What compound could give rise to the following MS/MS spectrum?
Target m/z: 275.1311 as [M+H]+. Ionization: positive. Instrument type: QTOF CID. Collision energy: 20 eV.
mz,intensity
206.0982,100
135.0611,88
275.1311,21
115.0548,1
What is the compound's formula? C14H15FN4O. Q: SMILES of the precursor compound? O=C(CCn1ccnn1)NC1CC1c1ccc(F)cc1.
